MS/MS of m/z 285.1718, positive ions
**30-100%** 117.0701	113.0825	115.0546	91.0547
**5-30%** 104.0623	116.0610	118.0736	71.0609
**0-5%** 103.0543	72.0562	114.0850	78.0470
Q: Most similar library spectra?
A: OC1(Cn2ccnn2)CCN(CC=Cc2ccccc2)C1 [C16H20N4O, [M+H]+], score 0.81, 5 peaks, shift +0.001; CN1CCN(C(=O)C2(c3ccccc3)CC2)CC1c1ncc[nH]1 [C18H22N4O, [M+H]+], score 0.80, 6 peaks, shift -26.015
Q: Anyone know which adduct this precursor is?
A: [M+H]+
Q: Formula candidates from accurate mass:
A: C16H20N4O (+2.9 ppm), C16H28S2 (+4.5 ppm), C15H24O5 (+7.6 ppm), C9H17FN10 (+8.3 ppm); 16 CHNOPSFCl formulas within 10 ppm
Q: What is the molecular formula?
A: C16H20N4O
Q: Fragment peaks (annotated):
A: 117.0701 C9H9+, 115.0546 C9H7+, 113.0825 C4H9N4+
Q: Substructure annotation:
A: amide, benzene ring
Q: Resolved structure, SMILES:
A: Cc1nc(NC(=O)Cc2ccc(C3CCC3)cc2)nn1C
Q: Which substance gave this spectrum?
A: 2-(4-cyclobutylphenyl)-N-(1,5-dimethyl-1H-1,2,4-triazol-3-yl)acetamide
Q: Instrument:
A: Bruker timsTOF Pro 2
Q: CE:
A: 60 eV
Q: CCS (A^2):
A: 177.1
